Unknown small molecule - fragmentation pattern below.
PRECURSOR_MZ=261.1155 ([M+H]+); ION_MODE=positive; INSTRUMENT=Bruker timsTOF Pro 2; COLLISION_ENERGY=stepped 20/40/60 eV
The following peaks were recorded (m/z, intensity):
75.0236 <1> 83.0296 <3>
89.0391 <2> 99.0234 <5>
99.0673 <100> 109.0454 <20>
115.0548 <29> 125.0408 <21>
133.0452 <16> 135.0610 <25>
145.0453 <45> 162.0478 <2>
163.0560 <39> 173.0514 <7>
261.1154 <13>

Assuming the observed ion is [M+H]+, M is 261.1155 - 1.0073 = 260.1082 Da.
19 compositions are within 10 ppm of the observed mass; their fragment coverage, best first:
C13H13FN4O +3.4 ppm, 61%
C8H19F2N2O3P -7.4 ppm, 42%
C11H18FN2O2P -3.0 ppm, 23%
Formula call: C13H13FN4O | +3.4 ppm | RDBE 9
Fragment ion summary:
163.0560 C10H8FO+, loss of C3H6N4
145.0453 C10H6F+, loss of C3H8N4O
135.0610 C9H8F+, loss of C4H6N4O
133.0452 C9H6F+, loss of C4H8N4O
115.0548 C9H7+, loss of C4H7FN4O
109.0454 C7H6F+, loss of C6H8N4O; fluorobenzyl
99.0673 C3H7N4+, loss of C10H7FO
99.0234 C8H3+, loss of C5H11FN4O
What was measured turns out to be Cn1cnnc1NC(=O)C1CC1c1ccc(F)cc1, i.e. C13H13FN4O.
